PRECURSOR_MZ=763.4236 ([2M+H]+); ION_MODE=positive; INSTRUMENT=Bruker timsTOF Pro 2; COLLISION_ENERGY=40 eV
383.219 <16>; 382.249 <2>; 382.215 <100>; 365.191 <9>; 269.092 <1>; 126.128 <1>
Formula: C19H31N3O3S
Fragments: 382.215 C19H32N3O3S+
Smiles: CCN(CC)C(=O)c1ccc(S(=O)(=O)NC(CN)C2CCCCC2)cc1
Name: 4-[(2-amino-1-cyclohexylethyl)sulfamoyl]-N,N-diethylbenzamide
